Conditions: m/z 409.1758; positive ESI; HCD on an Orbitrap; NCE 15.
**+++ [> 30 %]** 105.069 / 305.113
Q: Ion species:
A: [M+H]+
Q: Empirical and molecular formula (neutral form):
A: C23H24N2O5
Q: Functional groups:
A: amide, tertiary amine, benzene ring, piperazine, furan
Q: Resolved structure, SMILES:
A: CC(Oc1coc(CN2CCN(C(=O)c3ccco3)CC2)cc1=O)c1ccccc1
